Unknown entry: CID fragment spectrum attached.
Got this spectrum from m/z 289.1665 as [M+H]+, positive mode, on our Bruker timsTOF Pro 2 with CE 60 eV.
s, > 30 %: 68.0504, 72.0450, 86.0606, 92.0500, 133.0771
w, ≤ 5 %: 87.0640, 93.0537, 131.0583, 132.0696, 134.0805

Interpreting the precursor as [M+H]+ gives M = 289.1665 - 1.0073, i.e. 288.1592 Da.
15 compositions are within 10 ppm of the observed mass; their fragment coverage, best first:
C12H21FN4O3 -1.9 ppm, 99%
C15H20N4O2 +2.1 ppm, 99%
C13H25N2O3P -3.7 ppm, 99%
C8H17FN10O +7.4 ppm, 99%
Tie-break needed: C15H20N4O2 = C12H21FN4O3 on fragment coverage. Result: C15H20N4O2 (+2.1 ppm, RDBE 8).
Annotated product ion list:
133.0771 C8H9N2+, loss of C7H12N2O2
92.0500 C6H6N+, loss of C9H15N3O2
86.0606 C4H8NO+, loss of C11H13N3O
72.0450 C3H6NO+, loss of C12H15N3O
68.0504 C4H6N+, loss of C11H15N3O2
Our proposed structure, Cc1nc2ccccc2n1CCNC(=O)C1CC(O)CN1, matches the formula C15H20N4O2.
